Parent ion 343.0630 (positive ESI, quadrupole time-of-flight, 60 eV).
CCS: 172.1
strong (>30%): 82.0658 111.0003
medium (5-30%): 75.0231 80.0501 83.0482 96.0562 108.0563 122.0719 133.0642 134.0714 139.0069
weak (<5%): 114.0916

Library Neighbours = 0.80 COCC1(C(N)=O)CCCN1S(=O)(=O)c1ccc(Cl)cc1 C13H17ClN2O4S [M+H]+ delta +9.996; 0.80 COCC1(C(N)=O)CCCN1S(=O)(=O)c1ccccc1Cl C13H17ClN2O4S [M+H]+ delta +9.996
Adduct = [M+H]+
Formula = C13H15ClN4O3S
Fragments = 134.0714 C7H8N3+; 122.0719 C6H8N3+; 111.0003 C6H4Cl+; 108.0563 C5H6N3+; 83.0482 C5H7O+; 82.0658 C5H8N+; 80.0501 C5H6N+; 75.0231 C6H3+
Smiles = O=S(=O)(NCC1CCC(c2ncn[nH]2)O1)c1ccccc1Cl
